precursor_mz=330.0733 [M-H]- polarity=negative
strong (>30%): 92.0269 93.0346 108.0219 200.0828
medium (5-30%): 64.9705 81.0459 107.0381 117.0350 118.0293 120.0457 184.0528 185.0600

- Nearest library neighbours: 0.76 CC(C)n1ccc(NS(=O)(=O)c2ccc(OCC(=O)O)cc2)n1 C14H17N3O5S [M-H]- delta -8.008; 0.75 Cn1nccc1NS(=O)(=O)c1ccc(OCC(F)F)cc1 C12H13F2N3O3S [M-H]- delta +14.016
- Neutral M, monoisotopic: 331.0802
- Formula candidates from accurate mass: C13H15F2N3O3S (+1.1 ppm), C16H17N3OS2 (-2.2 ppm), C13H18NO7P (-4.6 ppm), C14H16F2NO4P (+6.3 ppm), C11H15ClFN7S (+7.1 ppm); 76 CHNOPSFCl formulas within 10 ppm
- What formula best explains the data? C13H15F2N3O3S
- Assigned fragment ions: 117.0350 C8H5O-; 93.0346 C6H5O-; 81.0459 C4H5N2-; 64.9705 HO2S-
- SMILES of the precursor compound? Cn1nccc1CNS(=O)(=O)c1ccc(OCC(F)F)cc1
- Name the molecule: 4-(2,2-difluoroethoxy)-N-[(1-methyl-1H-pyrazol-5-yl)methyl]benzene-1-sulfonamide
- Instrument: Bruker timsTOF Pro 2
- CE: 60 eV
- CCS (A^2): 174.2
